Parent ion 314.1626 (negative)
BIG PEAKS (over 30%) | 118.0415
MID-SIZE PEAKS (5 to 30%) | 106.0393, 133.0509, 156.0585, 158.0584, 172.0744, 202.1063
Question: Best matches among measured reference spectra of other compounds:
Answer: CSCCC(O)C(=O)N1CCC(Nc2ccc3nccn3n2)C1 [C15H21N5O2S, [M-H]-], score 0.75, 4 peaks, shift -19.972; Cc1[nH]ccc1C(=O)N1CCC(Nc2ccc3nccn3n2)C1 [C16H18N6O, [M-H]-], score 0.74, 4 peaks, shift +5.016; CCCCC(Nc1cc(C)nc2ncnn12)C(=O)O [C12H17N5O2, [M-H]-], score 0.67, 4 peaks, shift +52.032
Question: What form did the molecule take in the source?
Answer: [M-H]-
Question: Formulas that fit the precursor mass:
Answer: C16H21N5O2 (+1.1 ppm), C15H26ClN3O2 (-4.7 ppm), C12H27ClFN3O3 (-8.3 ppm); 24 CHNOPSFCl formulas within 10 ppm
Question: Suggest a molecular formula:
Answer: C16H21N5O2
Question: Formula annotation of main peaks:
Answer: 156.0585 C9H6N3-, 133.0509 C6H5N4-, 118.0415 C6H4N3-
Question: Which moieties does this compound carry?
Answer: amide, pyrrolidine, imidazole
Question: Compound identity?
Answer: N-{imidazo[1,2-b]pyridazin-6-yl}-1-(oxane-2-carbonyl)pyrrolidin-3-amine
Question: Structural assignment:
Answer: O=C(C1CCCCO1)N1CCC(Nc2ccc3nccn3n2)C1
Question: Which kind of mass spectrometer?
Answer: Bruker timsTOF Pro 2
Question: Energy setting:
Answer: 60 eV
Question: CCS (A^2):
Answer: 180.5
